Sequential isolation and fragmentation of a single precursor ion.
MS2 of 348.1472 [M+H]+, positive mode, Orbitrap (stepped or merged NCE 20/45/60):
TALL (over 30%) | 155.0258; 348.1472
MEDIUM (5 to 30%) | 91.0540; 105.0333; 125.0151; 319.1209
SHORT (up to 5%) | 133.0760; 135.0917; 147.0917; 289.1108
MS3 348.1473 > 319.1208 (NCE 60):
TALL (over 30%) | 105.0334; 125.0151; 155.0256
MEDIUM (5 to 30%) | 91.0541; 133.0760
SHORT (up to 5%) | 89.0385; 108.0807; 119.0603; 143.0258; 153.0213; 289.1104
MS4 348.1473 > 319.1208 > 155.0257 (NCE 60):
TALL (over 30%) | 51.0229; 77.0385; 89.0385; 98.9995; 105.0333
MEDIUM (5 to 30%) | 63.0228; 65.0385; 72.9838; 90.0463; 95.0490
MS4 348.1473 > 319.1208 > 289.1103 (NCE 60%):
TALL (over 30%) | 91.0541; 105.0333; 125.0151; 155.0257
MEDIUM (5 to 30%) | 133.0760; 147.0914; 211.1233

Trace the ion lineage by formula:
C18H23ClN3O2+ -(CH3N)-> C17H20ClN2O2+ -(C9H12N2O)-> C8H8ClO+
C18H23ClN3O2+ -(CH3N)-> C17H20ClN2O2+ -(CH2O)-> C16H18ClN2O+
FORMULA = C18H22ClN3O2
SMILES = COc1cccc(Cn2cnc3c2CCNC32CCOCC2)c1Cl
